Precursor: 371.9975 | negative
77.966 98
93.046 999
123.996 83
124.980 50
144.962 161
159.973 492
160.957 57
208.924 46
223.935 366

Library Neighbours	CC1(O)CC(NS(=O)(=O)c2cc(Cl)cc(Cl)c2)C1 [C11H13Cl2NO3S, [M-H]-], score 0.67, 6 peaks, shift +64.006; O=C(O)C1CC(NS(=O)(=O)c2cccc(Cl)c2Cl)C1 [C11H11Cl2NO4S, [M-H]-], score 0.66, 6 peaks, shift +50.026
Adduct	[M-H]-
Formula	C14H13Cl2N3O3S
Precursor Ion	C14H12Cl2N3O3S-
Rdbe	9
Smiles	CC(NS(=O)(=O)c1ccc(Cl)c(Cl)c1)C(=O)Nc1cccnc1
Instrument	Bruker timsTOF Pro 2
Collision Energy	60 eV
Ccs	179.7
